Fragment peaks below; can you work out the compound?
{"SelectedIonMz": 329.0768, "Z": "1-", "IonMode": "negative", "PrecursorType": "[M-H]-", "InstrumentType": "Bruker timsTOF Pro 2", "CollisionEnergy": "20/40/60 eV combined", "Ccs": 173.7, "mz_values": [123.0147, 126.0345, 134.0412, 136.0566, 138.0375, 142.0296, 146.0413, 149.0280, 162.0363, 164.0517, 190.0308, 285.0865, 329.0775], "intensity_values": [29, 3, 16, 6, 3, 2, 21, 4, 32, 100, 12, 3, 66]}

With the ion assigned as [M-H]-, the free molecule has mass 329.0768 + 1.0073 = 330.0841.
Only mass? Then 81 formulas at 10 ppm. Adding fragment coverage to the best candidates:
C17H15FN2O2S +0.8 ppm, 100%
C14H16F2N2O3S -2.7 ppm, 100%
C14H13F3N2O4 +4.0 ppm, 100%
Fragment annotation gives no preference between C17H15FN2O2S and C14H13F3N2O4; C17H15FN2O2S is the formula (+0.8 ppm, RDBE 11).
Going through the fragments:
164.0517 C9H7FNO-, loss of C8H7NOS
162.0363 C9H5FNO-, loss of C8H9NOS
146.0413 C9H5FN-, loss of C8H9NO2S
134.0412 C8H5FN-, loss of C9H9NO2S
123.0147 C6H5NS-, loss of C11H9FNO2
Putative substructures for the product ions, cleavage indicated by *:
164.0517 *C1CC(=O)Nc2cc(F)ccc21
162.0363 *C1CC(=O)Nc2cc(F)ccc21
123.0147 *Nc1ccccc1S*
Identification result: 7-fluoro-N-[2-(methylsulfanyl)phenyl]-2-oxo-1,2,3,4-tetrahydroquinoline-4-carboxamide (C17H15FN2O2S) with SMILES c1(SC)ccccc1NC(=O)C1CC(=O)Nc2cc(F)ccc21.
